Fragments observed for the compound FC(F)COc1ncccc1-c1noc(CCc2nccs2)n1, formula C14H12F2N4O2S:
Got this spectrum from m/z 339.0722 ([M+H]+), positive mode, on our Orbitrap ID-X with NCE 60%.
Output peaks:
Product m/z: 58.9951 98.0062 112.0219 116.0169 140.0171
norm. int.: 22 35 100 10 24
label: - [C4H4NS+] [C5H6NS+] - -
